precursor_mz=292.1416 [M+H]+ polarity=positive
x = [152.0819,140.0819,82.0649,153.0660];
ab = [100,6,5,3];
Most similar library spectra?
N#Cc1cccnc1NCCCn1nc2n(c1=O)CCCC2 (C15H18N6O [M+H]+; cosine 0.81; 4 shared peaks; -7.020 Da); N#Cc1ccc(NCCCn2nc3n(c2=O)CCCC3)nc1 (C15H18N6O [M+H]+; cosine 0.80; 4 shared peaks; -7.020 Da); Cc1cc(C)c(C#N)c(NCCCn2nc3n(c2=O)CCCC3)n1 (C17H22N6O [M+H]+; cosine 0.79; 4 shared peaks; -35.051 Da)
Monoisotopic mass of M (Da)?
291.1331
Formulas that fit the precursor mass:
C10H18FN5O4 (+0.1 ppm), C8H20F3N5OS (+0.9 ppm), C12H22ClN3O3 (-2.2 ppm), C13H17N5O3 (+4.1 ppm), C11H14FN9 (-4.5 ppm); 8 CHNOPSFCl formulas within 5 ppm
Empirical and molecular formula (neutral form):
C13H17N5O3
Fragmentation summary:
153.0660 C7H9N2O2+, 152.0819 C7H10N3O+, 140.0819 C6H10N3O+
Assigned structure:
Cc1noc(C)c1NC(=O)Cn1nc2n(c1=O)CCCC2
Instrument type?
Orbitrap ID-X
Collision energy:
30% (normalized)
